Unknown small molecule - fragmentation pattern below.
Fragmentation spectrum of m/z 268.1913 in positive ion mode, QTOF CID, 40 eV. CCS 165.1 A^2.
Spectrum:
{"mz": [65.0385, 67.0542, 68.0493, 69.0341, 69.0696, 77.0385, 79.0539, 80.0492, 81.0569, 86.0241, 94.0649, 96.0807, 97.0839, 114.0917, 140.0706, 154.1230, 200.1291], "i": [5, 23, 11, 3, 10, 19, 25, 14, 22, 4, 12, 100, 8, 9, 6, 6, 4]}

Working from [M+H]+: M = 268.1913 - 1.0073 = 267.1840 Da.
8 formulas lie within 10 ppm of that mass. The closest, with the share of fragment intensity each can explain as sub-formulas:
C15H25NO3 +2.2 ppm, 97%
C13H22FN5 -7.1 ppm, 90%
C8H22FN7O2 +7.9 ppm, 18%
m/z 140.0706 unexplained by C13H22FN5; explained by C15H25NO3 as C7H10NO2+.
Fragment-based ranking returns C15H25NO3; error = +2.2 ppm, RDBE = 4.
The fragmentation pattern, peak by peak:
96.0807 C6H10N+, loss of C9H16O3
94.0649 C6H8N+, loss of C9H18O3
81.0569 C5H7N+, loss of C10H19O3
80.0492 C5H6N+, loss of C10H20O3
79.0539 C6H7+, loss of C9H19NO3
77.0385 C6H5+, loss of C9H21NO3
67.0542 C5H7+, loss of C10H19NO3
Parts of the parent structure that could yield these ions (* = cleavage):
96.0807 *N1CC(*)(C2CC2)C1
94.0649 *N1CC(*)(C2CC2)C1
67.0542 *C1CCCC1
Answer: 2-(cyclopentyloxy)-1-(3-cyclopropyl-3-hydroxyazetidin-1-yl)butan-1-one; C15H25NO3; CCC(OC1CCCC1)C(=O)N1CC(O)(C2CC2)C1
